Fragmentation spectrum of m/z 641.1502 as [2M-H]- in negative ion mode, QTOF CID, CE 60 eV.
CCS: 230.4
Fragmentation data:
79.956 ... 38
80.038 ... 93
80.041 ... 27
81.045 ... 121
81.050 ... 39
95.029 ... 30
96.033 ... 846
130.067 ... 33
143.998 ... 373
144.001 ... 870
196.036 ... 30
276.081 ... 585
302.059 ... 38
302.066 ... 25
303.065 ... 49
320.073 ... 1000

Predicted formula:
C14H15N3O4S
Assign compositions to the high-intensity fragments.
81.045 C4H5N2-; 80.038 C4H4N2-; 79.956 O3S-
Which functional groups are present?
carboxylic acid; aniline nitrogen; sulfonamide; benzene ring; imidazole
Assigned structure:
Cc1ncc(S(=O)(=O)N2CC(CC(=O)O)c3ccccc32)[nH]1
